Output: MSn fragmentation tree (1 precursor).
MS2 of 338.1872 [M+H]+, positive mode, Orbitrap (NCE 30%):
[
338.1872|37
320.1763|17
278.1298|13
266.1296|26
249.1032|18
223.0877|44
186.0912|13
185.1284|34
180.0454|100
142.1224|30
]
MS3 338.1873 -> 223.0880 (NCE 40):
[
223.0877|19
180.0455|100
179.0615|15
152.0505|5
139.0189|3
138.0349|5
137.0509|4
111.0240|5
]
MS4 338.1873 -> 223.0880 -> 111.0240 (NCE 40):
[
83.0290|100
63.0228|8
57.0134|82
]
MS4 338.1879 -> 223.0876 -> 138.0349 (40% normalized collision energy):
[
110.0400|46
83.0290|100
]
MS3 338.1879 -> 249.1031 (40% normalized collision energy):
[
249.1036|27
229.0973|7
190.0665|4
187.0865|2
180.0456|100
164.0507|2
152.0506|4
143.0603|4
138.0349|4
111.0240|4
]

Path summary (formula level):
C17H25FN3O3+ -(C6H13NO)-> C11H12FN2O2+ -(C4H7NO)-> C7H5FNO+
C17H25FN3O3+ -(C4H11NO)-> C13H14FN2O2+
FORMULA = C17H24FN3O3
SMILES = CCC(CO)N1CCN(C(=O)c2cc(NC(C)=O)ccc2F)CC1
NAME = N-{4-fluoro-3-[4-(1-hydroxybutan-2-yl)piperazine-1-carbonyl]phenyl}acetamide
